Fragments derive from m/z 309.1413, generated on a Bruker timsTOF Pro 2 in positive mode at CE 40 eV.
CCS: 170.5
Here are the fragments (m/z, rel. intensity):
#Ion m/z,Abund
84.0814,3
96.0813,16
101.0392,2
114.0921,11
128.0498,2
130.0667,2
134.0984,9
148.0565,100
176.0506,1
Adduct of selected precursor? [M+H]+. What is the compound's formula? C16H18F2N2O2. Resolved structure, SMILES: O=C(Cc1c[nH]c2cc(F)ccc12)N1CCCC(F)(CO)C1.
